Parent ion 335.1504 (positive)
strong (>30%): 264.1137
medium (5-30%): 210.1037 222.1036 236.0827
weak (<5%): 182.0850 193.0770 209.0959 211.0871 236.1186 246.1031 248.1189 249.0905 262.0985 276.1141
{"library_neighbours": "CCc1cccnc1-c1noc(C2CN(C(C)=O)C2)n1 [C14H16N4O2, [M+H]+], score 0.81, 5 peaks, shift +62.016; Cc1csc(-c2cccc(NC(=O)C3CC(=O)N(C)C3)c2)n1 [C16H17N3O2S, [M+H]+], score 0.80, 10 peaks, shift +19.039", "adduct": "[M+H]+", "formula": "C19H18N4O2", "smiles": "CC(=O)N1CC(C(=O)Nc2cccc(-c3nc4ccccc4[nH]3)c2)C1", "instrument": "Bruker timsTOF Pro 2", "collision_energy": "40 eV", "ccs": "174.8"}
